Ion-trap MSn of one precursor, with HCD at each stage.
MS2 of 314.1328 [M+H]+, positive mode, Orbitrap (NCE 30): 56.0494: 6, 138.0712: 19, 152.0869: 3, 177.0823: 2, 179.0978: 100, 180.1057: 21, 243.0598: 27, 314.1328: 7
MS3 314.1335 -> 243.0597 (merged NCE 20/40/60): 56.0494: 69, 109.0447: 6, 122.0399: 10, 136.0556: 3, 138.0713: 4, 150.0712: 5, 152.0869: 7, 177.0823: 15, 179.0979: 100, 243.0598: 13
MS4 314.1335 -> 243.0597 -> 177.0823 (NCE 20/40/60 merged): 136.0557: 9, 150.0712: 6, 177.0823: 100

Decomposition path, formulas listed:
C14H21FN3O2S+ -(C4H9N)-> C10H12FN2O2S+ -(H2O2S)-> C10H10FN2+
Formula	C14H20FN3O2S
Smiles	O=S(=O)(N1CCCC1)N1CCN(c2ccccc2F)CC1
